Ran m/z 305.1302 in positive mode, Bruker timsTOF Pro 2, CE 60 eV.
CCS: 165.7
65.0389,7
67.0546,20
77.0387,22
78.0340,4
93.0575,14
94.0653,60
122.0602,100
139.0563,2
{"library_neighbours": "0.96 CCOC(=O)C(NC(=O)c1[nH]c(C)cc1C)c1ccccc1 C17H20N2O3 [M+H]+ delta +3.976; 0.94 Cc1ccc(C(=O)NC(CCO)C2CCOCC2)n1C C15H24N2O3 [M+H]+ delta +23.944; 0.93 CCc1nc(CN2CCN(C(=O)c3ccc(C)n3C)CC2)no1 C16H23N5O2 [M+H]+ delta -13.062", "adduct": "[M+H]+", "candidate_formulas": "C7H19F2N6O3P (+1.6 ppm), C16H17FN2O3 (+2.0 ppm), C15H22ClFO3 (-4.0 ppm), C10H19F3N2O5 (-5.5 ppm), C8H22ClFN6OS (-6.3 ppm); 44 CHNOPSFCl formulas within 10 ppm", "formula": "C16H17FN2O3", "smiles": "COC(=O)C(NC(=O)c1[nH]c(C)cc1C)c1ccccc1F"}
